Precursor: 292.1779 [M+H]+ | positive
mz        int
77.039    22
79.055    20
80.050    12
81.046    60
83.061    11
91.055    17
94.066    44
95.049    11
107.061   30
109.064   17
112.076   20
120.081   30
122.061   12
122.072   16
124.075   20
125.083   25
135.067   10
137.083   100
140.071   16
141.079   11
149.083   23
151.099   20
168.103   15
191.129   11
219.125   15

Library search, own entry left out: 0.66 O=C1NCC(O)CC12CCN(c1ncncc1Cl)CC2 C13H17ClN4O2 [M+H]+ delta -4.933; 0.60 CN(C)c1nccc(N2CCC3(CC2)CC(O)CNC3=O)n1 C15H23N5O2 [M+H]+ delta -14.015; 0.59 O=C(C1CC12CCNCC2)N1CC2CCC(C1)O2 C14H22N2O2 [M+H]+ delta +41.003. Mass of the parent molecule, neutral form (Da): 291.1695. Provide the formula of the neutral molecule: C14H21N5O2. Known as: 4-hydroxy-9-[6-(methylamino)pyrimidin-4-yl]-2,9-diazaspiro[5.5]undecan-1-one. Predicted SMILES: CNc1cc(N2CCC3(CC2)CC(O)CNC3=O)ncn1. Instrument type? Bruker timsTOF Pro 2. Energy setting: 60 eV.
